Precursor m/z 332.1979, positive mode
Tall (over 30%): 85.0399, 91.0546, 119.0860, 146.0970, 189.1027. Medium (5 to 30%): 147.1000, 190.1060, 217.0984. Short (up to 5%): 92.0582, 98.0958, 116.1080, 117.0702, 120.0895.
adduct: [M+H]+
candidate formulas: C17H30ClNO3 (-2.4 ppm), C18H25N3O3 (+3.1 ppm), C13H26ClN7O (+5.7 ppm), C12H26N7O2P (+6.2 ppm); 24 CHNOPSFCl formulas within 10 ppm
formula: C18H25N3O3
fragments: 189.1027 C11H13N2O+, 146.0970 C10H12N+, 119.0860 C9H11+
smiles: c1cccc(C2CCN(CC(=O)N3CC(O)CCC3C)C(=O)N2)c1
instrument: Bruker timsTOF Pro 2
collision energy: 40 eV
ccs: 181.5
